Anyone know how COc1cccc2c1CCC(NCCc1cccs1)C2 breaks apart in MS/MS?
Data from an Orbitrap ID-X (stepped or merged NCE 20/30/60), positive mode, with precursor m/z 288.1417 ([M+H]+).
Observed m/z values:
strong (>30%): 161.0959 [C11H13O+] 288.1417 [C17H22NOS+]
medium (5-30%): 91.0539 [C7H7+] 111.0261 [C6H7S+] 119.0489 [C8H7O+] 121.0645 [C8H9O+] 146.0724 [C10H10O+] 190.1225 [C12H16NO+]
weak (<5%): 105.0696 [C8H9+] 107.0488 [C7H7O+] 128.0527 [C6H10NS+] 129.0696 [C10H9+] 131.0489 [C9H7O+]
